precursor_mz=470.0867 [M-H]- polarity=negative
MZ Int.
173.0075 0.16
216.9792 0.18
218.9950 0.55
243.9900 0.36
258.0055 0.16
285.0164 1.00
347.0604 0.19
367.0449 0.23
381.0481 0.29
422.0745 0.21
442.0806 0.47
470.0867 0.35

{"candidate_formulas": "C20H15F6N5S (-2.7 ppm), C18H18FN3O11 (+3.1 ppm), C17H20Cl2FN9S (+3.5 ppm), C14H24Cl2FN9S2 (-3.7 ppm), C17H19F2N7O3S2 (-4.1 ppm); 183 CHNOPSFCl formulas within 5 ppm", "formula": "C17H19F2N7O3S2", "fragments": "173.0075 C7H6FO2S-", "smiles": "c1c(-c2sc(NC(=O)NCCc3nnn(CCF)n3)nc2C)ccc(S(C)(=O)=O)c1F", "name": "NVP-QAV-572", "instrument": "Orbitrap ID-X, MSn scans merged into one pseudo-MS2", "collision_energy": "NCE 20/30/40/60 merged"}
